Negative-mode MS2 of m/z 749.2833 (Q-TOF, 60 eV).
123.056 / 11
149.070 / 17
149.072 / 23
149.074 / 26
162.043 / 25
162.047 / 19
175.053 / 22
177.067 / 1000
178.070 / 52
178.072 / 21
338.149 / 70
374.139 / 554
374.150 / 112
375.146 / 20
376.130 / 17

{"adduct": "[2M-H]-", "neutral_mass": "375.1462", "formula": "C18H22ClN5O2", "fragments": "374.139 C18H21ClN5O2-; 177.067 C9H9N2O2-", "smiles": "Cc1nc(C)c(CCC(=O)N2CCN(c3ccc(Cl)cn3)CC2)c(=O)[nH]1"}
